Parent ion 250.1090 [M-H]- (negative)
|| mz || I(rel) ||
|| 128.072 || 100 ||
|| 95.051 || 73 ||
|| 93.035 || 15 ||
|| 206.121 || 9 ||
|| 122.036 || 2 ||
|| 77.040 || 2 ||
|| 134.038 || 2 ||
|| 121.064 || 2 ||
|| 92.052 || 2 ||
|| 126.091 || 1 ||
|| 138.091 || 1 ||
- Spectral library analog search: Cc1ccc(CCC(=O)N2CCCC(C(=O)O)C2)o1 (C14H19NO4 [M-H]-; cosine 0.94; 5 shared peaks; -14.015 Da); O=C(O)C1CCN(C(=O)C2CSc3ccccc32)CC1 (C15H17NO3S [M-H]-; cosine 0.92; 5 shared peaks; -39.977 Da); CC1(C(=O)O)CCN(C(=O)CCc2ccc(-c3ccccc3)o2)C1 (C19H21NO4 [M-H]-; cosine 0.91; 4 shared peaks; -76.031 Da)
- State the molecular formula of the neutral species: C13H17NO4
- Exercise: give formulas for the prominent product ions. 128.072 C6H10NO2-, 95.051 C6H7O-, 93.035 C6H5O-
- The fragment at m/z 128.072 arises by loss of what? C7H6O2
- Annotated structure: O=C(CCc1ccco1)N1CCC(C(=O)O)CC1
- Annotated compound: 1-[3-(furan-2-yl)propanoyl]piperidine-4-carboxylic acid
- Which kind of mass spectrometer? Bruker timsTOF Pro 2
- CE: 40 eV
- Collision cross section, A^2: 167.5
